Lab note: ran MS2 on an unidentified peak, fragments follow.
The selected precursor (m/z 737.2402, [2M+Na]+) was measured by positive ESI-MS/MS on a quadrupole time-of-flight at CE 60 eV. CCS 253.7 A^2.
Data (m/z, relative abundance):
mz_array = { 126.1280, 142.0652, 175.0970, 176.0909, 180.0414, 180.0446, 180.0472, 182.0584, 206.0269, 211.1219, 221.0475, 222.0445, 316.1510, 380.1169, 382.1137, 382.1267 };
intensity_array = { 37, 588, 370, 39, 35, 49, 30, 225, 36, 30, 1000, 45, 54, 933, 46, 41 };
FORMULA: C17H19N5O2S
SMILES: C1(NS(=O)(=O)Cc2cccc3cccnc23)CCCn2nc(C)nc21
